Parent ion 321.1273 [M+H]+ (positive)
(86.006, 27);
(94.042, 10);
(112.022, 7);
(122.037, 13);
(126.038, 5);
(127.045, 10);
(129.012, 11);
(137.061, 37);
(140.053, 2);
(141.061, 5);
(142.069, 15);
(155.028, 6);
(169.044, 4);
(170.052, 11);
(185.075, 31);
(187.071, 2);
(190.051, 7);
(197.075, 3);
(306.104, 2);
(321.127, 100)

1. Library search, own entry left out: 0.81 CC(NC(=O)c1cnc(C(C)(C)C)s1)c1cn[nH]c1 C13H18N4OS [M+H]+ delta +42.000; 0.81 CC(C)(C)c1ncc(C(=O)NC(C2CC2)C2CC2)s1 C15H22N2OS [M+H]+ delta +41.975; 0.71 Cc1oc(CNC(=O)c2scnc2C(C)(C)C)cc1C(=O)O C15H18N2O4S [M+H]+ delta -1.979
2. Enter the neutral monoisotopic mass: 320.1195
3. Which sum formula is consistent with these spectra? C16H20N2O3S
4. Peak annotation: 185.075 C8H13N2OS+; 170.052 C7H10N2OS+; 142.069 C7H12NS+; 137.061 C8H9O2+; 129.012 C4H5N2OS+; 127.045 C6H9NS+; 122.037 C7H6O2+; 86.006 C3H4NS+
5. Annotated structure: C(NC(=O)c1cnc(C(C)(C)C)s1)c1ccc(O)c(OC)c1
6. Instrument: Bruker timsTOF Pro 2
7. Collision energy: stepped 20/40/60 eV
8. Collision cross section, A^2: 186.9
